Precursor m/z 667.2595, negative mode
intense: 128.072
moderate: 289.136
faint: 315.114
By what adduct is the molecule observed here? [2M-H]-
Formula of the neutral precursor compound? C17H19FN2O4
What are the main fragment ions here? 289.136 C16H18FN2O2-, 128.072 C6H10NO2-
Which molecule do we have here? 2-{N-cyclopropyl-1-[1-(4-fluorophenyl)-2-oxopyrrolidin-3-yl]formamido}propanoic acid
Assigned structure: CC(C(=O)O)N(C(=O)C1CCN(c2ccc(F)cc2)C1=O)C1CC1
MS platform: Bruker timsTOF Pro 2
Which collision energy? 60 eV
Collision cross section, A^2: 246.1
